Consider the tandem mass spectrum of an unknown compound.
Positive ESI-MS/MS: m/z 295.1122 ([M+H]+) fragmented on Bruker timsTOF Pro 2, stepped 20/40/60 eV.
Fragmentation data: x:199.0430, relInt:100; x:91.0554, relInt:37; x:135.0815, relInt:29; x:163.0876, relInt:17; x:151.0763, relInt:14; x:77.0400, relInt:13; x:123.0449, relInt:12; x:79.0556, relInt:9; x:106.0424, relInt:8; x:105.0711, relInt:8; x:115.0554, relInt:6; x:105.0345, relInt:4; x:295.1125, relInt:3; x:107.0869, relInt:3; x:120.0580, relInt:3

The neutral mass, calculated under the [M+H]+ assumption, is 295.1122 - 1.0073 = 294.1049 Da.
Of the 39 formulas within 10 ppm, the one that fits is C14H18N2O3S (+3.8 ppm, RDBE 7).
Key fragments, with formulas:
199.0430 C9H11O3S+, loss of C5H8N2
135.0815 C9H11O+, loss of C5H8N2O2S
91.0554 C7H7+, loss of C7H12N2O3S
79.0556 C6H7+, loss of C8H12N2O3S
77.0400 C6H5+, loss of C8H14N2O3S; phenyl
The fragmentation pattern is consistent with CCOc1ccc(S(=O)(=O)n2nc(C)cc2C)cc1C, formula C14H18N2O3S.
